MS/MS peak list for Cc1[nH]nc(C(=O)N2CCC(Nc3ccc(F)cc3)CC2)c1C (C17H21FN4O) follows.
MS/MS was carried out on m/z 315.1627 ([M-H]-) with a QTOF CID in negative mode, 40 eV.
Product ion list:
110.041 1.00 (C6H5FN-)
138.067 0.23 (C6H8N3O-)
136.057 0.19 (C8H7FN-)
95.062 0.10 (C5H7N2-)
315.164 0.10 (C17H20FN4O-)
164.088 0.09 (C10H11FN-)
204.114 0.06 (C11H14N3O-)
134.040 0.05 (C8H5FN-)
162.073 0.04 (C10H9FN-)
166.098 0.03 (C8H12N3O-)
